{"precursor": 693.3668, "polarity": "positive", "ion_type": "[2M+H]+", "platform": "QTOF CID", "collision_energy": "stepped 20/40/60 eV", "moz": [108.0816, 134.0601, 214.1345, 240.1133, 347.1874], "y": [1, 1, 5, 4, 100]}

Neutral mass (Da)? 346.1794. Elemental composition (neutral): C21H22N4O. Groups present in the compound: amide, benzene ring, imidazole. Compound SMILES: O=C(Nc1cccc(-c2cn3c(n2)CCCC3)c1)c1cc[nH]c1C1CC1.
